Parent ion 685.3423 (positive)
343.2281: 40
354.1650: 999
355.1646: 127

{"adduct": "[2M+Na]+", "formula": "C15H21N7O2", "instrument": "Bruker timsTOF Pro 2", "collision_energy": "40 eV", "ccs": "253.7"}
